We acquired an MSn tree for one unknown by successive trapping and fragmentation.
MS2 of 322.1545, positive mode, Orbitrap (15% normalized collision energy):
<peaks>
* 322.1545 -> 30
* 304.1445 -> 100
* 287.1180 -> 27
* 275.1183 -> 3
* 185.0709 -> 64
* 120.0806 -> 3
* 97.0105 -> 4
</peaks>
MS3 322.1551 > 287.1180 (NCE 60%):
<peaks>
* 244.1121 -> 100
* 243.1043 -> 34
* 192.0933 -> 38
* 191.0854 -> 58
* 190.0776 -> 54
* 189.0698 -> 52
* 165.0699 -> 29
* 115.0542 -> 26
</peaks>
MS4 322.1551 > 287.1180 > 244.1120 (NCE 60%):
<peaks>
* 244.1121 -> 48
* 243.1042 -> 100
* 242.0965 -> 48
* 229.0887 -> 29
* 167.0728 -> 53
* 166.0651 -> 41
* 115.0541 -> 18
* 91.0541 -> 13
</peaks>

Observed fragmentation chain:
C19H20N3O2+ -(H5NO)-> C19H15N2O+ -(CHNO)-> C18H14N+
- Ion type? [M+H]+
- Neutral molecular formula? C19H19N3O2
- Structure, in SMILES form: OC(CNCc1cccc(Oc2ncccn2)c1)c1ccccc1
